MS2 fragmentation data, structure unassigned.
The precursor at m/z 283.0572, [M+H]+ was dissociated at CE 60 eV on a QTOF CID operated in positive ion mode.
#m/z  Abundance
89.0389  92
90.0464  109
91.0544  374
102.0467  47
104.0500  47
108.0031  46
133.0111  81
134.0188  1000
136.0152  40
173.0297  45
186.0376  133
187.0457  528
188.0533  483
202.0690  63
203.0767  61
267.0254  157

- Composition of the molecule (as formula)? C12H14N2O2S2
- Compound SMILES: CC(C)c1nc(-c2ccc(S(N)(=O)=O)cc2)cs1
